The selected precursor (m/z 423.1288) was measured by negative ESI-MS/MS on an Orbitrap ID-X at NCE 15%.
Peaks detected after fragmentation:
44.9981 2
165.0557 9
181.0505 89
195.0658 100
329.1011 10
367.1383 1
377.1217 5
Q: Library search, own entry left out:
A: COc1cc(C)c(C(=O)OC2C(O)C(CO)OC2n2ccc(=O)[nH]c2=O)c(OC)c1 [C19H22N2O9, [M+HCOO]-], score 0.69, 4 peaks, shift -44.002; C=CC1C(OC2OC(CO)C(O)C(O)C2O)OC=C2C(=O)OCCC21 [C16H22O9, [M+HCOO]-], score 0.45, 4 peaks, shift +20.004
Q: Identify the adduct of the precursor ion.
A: [M+HCOO]-
Q: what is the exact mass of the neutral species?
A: 378.1315
Q: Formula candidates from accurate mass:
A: C9H24Cl2N8O4 (+2.2 ppm), C19H22O8 (-2.3 ppm), C11H28FN4O3PS2 (-4.9 ppm); 66 CHNOPSFCl formulas within 5 ppm
Q: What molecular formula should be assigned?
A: C19H22O8
Q: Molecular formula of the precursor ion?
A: C20H23O10-
Q: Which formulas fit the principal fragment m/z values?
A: 329.1011 C18H17O6-, 195.0658 C10H11O4-, 181.0505 C9H9O4-
Q: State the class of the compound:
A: Lignans, neolignans and related compounds
Q: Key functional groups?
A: ester; phenol; alcohol; methoxy; benzene ring
Q: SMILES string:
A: COC(=O)c1ccc(OC(CO)C(O)c2ccc(O)c(OC)c2)c(OC)c1
